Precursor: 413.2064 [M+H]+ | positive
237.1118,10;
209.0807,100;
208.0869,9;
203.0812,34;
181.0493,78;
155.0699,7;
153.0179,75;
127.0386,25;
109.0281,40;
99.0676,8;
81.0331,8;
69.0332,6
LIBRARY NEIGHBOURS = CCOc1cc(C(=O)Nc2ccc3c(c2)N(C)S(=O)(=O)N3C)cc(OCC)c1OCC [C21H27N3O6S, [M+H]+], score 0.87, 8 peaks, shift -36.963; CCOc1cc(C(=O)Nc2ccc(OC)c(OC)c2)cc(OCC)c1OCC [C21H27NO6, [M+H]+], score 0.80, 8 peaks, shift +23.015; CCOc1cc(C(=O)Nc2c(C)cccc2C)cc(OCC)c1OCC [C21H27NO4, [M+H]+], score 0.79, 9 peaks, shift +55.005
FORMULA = C23H28N2O5
FRAGMENTS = 237.1118 C13H17O4+, 209.0807 C11H13O4+, 203.0812 C11H11N2O2+, 69.0332 C4H5O+
SMILES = CCOc1cc(C(=O)Nc2cccc(N3CCCC3=O)c2)cc(OCC)c1OCC
INSTRUMENT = Orbitrap ID-X
COLLISION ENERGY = NCE 60
